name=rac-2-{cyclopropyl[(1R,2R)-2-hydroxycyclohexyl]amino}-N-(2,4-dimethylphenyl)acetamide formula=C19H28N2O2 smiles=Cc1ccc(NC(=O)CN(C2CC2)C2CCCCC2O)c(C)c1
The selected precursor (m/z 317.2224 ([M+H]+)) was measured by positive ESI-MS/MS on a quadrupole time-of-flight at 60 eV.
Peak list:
mz,intensity
70.065,717
77.038,354
79.055,847
81.070,999
91.055,304
105.070,289
107.073,326
110.097,195
118.065,410
122.097,404
134.097,294
147.067,164
